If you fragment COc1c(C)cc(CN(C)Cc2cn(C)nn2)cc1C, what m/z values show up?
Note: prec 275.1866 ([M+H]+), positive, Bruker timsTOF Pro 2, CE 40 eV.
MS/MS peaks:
strong (>30%): 149.0969
medium (5-30%): 105.0705 134.0731 133.0655
weak (<5%): 91.0548 79.0551 103.0548
